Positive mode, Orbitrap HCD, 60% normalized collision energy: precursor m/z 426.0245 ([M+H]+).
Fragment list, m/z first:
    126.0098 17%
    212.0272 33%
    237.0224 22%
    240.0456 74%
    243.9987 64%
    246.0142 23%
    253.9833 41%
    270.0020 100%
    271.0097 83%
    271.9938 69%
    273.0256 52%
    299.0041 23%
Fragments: 273.0256 C12H9N4S2+
Formula: C19H12ClN5OS2
Rdbe: 16
Groups: amide; aniline nitrogen; nitrile; benzene ring; pyridine; thiophene; aryl chloride
Smiles: N#Cc1c(N)nc2sc(C(=O)Nc3ccc(Cl)cc3)c(N)c2c1-c1cccs1
